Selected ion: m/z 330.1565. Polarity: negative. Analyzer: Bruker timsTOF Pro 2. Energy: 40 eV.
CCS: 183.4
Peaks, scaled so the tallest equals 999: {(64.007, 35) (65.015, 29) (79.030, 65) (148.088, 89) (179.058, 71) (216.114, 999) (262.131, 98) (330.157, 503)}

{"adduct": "[M-H]-", "formula": "C16H21N5O3", "smiles": "c1(=O)c(C#N)c(NC2CCN(C(=O)C3CC3)CC2)n(C)c(=O)n1C"}
